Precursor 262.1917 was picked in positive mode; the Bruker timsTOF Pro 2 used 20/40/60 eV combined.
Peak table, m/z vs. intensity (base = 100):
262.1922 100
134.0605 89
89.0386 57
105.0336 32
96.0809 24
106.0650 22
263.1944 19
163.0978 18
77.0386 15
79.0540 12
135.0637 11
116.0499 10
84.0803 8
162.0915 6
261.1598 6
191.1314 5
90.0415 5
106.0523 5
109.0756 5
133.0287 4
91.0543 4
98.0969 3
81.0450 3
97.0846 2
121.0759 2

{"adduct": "[M+H]+", "formula": "C15H23N3O", "smiles": "CN1CCC(CN(C)C(=O)c2ccc(CN)cc2)C1"}
